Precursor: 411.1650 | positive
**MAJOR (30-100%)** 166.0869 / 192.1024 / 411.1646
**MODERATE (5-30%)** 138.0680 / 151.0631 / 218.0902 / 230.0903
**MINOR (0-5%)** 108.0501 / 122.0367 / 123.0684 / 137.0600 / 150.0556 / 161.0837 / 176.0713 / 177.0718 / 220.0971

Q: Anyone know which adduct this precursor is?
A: [M+H]+
Q: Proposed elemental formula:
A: C19H21F3N4O3
Q: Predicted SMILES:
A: n1c(C(F)(F)F)cc(C)nc1N(C)C1CCN(c2cc(OC)cc(OC)c2)C1=O
Q: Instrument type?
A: Bruker timsTOF Pro 2
Q: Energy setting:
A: stepped 20/40/60 eV
Q: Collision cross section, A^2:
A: 198.3
